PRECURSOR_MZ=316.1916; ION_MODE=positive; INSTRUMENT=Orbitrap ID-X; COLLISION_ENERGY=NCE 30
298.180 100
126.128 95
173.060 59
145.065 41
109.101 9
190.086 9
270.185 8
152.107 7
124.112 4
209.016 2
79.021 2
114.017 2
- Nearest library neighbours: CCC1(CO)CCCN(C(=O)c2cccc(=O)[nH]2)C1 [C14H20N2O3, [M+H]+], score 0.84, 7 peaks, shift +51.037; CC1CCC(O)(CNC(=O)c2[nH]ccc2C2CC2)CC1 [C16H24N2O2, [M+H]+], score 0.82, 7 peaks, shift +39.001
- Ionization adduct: [M+H]+
- Candidate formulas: C12H25N7OS (+0.6 ppm), C19H25NO3 (+2.8 ppm), C9H26FN7O2S (-3.0 ppm); 10 CHNOPSFCl formulas within 5 ppm
- Molecular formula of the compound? C19H25NO3
- Identify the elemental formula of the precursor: C19H26NO3+
- Inferred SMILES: O=C(O)C(CC(=O)N1CC2CCCCC2C1)Cc1ccccc1
- Proposed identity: Mitiglinide
